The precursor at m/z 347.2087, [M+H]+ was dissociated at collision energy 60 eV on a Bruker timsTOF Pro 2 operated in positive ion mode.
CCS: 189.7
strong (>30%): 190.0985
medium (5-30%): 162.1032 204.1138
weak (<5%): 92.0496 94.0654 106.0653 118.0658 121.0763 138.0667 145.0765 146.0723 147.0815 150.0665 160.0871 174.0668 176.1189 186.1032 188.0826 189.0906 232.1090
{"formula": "C18H26N4O3", "smiles": "Cc1nn(C)c2[nH]c(=O)c(CCC(=O)N3CC(C)OC(C)C3)c(C)c12"}
